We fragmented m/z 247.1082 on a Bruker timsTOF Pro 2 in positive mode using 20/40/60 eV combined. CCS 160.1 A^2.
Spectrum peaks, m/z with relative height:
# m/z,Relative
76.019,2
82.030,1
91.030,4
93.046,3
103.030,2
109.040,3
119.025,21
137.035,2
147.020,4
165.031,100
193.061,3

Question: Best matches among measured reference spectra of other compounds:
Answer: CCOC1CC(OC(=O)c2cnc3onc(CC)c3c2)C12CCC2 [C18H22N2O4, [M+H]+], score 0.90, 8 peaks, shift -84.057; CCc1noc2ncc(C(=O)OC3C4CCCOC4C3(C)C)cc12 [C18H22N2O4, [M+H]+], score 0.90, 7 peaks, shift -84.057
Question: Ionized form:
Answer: [M+H]+
Question: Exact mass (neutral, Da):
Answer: 246.1004
Question: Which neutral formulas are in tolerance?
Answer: C8H17F3N2OS (-1.8 ppm), C13H14N2O3 (+2.0 ppm), C11H19O4P (-4.8 ppm), C9H18F3O2P (+5.2 ppm), C13H14F4 (-9.1 ppm); 16 CHNOPSFCl formulas within 10 ppm
Question: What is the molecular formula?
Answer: C13H14N2O3
Question: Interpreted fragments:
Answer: 193.061 C9H9N2O3+; 165.031 C7H5N2O3+; 147.020 C7H3N2O2+; 119.025 C6H3N2O+; 91.030 C5H3N2+
Question: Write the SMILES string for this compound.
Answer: n1oc2ncc(C(=O)OC(C)C=C)cc2c1CC
